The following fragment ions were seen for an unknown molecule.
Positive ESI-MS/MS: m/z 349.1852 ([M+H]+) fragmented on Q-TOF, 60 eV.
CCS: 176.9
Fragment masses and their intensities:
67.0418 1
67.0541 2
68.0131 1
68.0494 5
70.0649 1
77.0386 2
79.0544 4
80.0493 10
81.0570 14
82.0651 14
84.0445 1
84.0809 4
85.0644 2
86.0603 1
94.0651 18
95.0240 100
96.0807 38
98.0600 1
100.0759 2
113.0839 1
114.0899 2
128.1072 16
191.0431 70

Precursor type [M+H]+; M(neutral) = 349.1852 - 1.0073 = 348.1779 Da.
The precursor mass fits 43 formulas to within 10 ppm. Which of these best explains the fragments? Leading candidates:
C15H23F3N4O2 +1.8 ppm, 100%
C13H20N10O2 +2.5 ppm, 100%
C17H24N4O4 -5.3 ppm, 100%
Fragment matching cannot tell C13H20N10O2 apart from C15H23F3N4O2; the correct formula is C15H23F3N4O2 (+1.8 ppm, RDBE 5).
Main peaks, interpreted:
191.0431 C7H6F3N2O+, loss of C8H18N2O
128.1072 C7H14NO+, loss of C8H10F3N3O
96.0807 C6H10N+, loss of C9H14F3N3O2
95.0240 C4H3N2O+, loss of C11H21F3N2O
94.0651 C6H8N+, loss of C9H16F3N3O2
82.0651 C5H8N+, loss of C10H16F3N3O2
80.0493 C5H6N+, loss of C10H18F3N3O2
79.0544 C6H7+, loss of C9H17F3N4O2
68.0494 C4H6N+, loss of C11H18F3N3O2
So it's COC1CC(CN(C)C(=O)c2cnn(CCC(F)(F)F)c2)N(C)C1, which fits C15H23F3N4O2.
